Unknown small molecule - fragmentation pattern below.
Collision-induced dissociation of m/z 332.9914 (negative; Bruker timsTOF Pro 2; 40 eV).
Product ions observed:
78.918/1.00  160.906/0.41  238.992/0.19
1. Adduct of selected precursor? [M-H]-
2. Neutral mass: 333.9987
3. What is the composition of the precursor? C11H14BrN2O3S-
4. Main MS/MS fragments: 160.906 C4H2BrS-, 78.918 Br-
5. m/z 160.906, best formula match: C4H2BrS-
6. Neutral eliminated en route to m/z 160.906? C7H12N2O3
7. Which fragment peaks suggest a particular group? 78.918 = bromide
8. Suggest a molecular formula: C11H15BrN2O3S
9. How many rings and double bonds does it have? 5
10. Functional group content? amide, tertiary amine, morpholine, thiophene, aryl bromide
11. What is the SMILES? CONC(=O)C(c1cc(Br)cs1)N1CCOCC1
